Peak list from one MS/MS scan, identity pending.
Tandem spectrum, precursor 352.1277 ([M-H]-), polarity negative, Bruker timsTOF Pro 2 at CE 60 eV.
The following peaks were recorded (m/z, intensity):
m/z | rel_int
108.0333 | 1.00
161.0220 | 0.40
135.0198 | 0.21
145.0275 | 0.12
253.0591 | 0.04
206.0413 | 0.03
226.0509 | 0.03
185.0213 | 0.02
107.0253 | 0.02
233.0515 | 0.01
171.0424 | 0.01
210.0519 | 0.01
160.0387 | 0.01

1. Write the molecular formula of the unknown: C17H18F3N3O2
2. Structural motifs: amide, primary amine, benzene ring, pyridine, trifluoromethyl
3. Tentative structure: CC(N)C(C)C(=O)Nc1ccc(Oc2ccc(C(F)(F)F)cc2)nc1
